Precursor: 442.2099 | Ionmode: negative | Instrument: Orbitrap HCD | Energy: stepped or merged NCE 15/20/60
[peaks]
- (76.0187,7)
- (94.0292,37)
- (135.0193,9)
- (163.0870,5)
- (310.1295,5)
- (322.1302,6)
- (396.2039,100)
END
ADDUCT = [M+HCOO]-
NEUTRAL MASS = 397.2114
PRECURSOR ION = C22H28N5O5-
FRAGMENTS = 396.2039 C21H26N5O3-, 322.1302 C17H16N5O2-, 310.1295 C16H16N5O2-, 163.0870 C9H11N2O-, 76.0187 C5H2N-
NEUTRAL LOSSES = CH2O2 (formic acid from the adduct) to 396.2039
FORMULA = C21H27N5O3
RDBE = 11
GROUPS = amide; pyridine; morpholine
SMILES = CC1CN(c2ccc(NC(=O)c3ccc(N4CCOCC4)nc3)cn2)CC(C)O1
